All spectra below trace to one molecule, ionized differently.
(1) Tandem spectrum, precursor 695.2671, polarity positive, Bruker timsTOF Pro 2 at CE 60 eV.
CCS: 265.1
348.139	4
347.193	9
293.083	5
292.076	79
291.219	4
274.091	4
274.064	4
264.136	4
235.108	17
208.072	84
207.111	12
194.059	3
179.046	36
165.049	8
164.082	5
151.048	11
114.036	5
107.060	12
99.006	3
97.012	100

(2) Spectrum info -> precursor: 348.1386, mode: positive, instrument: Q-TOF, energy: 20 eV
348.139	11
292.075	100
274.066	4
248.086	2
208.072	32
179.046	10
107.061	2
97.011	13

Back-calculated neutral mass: 347.1299 from 695.2671 as [2M+H]+; 347.1313 from 348.1386 as [M+H]+.
{"formula": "C17H21N3O3S", "fragments": "from the [M+H]+ precursor, 292.075 C13H14N3O3S+; 274.066 C13H12N3O2S+; 208.072 C9H10N3O3+; 179.046 C8H7N2O3+; 97.011 C5H5S+", "smiles": "CC(C)(C)n1cc(C2C(C(=O)O)CC(=O)N2Cc2ccsc2)cn1"}
